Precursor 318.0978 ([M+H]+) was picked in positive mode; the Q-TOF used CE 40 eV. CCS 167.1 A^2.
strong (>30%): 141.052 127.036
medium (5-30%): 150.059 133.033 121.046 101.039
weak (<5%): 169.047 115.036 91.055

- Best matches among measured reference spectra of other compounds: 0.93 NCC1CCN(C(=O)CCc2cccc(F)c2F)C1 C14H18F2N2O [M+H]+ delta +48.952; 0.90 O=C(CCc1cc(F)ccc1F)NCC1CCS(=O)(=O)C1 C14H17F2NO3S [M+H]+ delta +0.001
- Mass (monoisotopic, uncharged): 317.0897
- Molecular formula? C14H17F2NO3S
- Fragmentation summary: 150.059 C5H12NO2S+, 141.052 C8H7F2+, 133.033 C5H9O2S+, 127.036 C7H5F2+
- SMILES: O=C(CCc1ccc(F)c(F)c1)NCC1CCS(=O)(=O)C1
